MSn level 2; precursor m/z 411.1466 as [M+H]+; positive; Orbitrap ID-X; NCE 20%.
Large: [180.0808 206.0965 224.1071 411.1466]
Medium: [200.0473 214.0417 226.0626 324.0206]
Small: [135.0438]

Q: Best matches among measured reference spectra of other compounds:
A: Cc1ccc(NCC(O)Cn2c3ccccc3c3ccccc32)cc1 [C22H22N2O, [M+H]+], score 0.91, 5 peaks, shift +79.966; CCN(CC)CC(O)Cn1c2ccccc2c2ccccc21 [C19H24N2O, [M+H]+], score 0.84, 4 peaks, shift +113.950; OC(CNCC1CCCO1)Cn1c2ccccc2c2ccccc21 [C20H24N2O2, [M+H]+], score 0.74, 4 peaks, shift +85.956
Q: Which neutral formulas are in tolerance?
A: C23H23ClN2O3 (-1.0 ppm), C24H18F4N2 (-3.1 ppm), C19H24FN2O5P (-3.3 ppm), C16H28ClFN4OS2 (+3.9 ppm), C12H24FN8O3PS (-5.0 ppm); 94 CHNOPSFCl formulas within 5 ppm
Q: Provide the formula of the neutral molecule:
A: C23H23ClN2O3
Q: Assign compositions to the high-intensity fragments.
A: 224.1071 C15H14NO+, 206.0965 C15H12N+, 180.0808 C13H10N+
Q: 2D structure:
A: c12ccccc1n(CC(O)CNc1cc(OC)c(Cl)cc1OC)c1ccccc21
